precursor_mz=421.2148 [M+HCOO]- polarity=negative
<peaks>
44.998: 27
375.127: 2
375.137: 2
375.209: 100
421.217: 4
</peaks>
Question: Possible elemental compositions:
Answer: C22H33O3P (-0.4 ppm), C21H29FN2O3 (+1.0 ppm), C18H33ClF4O (+2.6 ppm); 24 CHNOPSFCl formulas within 5 ppm
Question: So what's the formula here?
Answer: C21H29FN2O3
Question: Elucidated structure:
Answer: CC(C)C(=O)N1CCC(C(=O)NC2(c3ccc(F)cc3)CCOCC2)CC1
Question: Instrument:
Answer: Orbitrap ID-X
Question: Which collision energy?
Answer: NCE 15
